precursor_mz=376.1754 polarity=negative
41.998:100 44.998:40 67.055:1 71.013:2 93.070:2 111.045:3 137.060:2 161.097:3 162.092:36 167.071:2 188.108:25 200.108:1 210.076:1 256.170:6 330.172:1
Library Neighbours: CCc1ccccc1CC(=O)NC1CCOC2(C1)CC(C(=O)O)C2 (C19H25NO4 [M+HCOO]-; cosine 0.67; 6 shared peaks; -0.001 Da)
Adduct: [M+HCOO]-
Formula: C19H25NO4
Diagnostic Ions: 41.998 = cyanate
Smiles: CC(C)c1ccccc1C(=O)NC1CCOC2(C1)CC(C(=O)O)C2
Instrument: Orbitrap ID-X
Collision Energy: NCE 60%
